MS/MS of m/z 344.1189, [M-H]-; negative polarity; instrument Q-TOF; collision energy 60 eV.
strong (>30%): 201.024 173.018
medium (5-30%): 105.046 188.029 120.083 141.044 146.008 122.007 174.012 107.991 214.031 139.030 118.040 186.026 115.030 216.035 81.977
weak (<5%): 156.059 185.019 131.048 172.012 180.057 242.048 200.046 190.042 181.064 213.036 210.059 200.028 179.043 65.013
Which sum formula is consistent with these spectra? C16H19N5O2S. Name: ethyl 2-methyl-3-{[3-(thiophen-3-yl)-[1,2,4]triazolo[4,3-b]pyridazin-6-yl]amino}butanoate. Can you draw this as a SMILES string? CCOC(=O)C(C)C(C)Nc1ccc2nnc(-c3ccsc3)n2n1.
